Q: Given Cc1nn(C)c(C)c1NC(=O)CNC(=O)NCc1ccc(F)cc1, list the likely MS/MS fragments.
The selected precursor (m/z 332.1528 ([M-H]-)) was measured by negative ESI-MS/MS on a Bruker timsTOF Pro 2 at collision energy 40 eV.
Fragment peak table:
# mz Abund label
124.088 0.09 C6H10N3-
136.051 0.41 C6H6N3O-
166.085 0.04
181.110 1.00 C8H13N4O-
207.057 0.03 C10H8FN2O2-
